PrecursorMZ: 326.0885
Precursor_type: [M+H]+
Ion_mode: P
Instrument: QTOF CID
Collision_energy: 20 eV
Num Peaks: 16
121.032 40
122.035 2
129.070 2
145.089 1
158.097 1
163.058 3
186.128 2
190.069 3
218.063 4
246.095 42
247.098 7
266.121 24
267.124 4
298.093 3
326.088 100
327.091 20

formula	C15H19NO3S2
groups	benzene ring, thiazole
smiles	c1(-c2c(CC)sc(=O)n2CCCS(C)(=O)=O)ccccc1
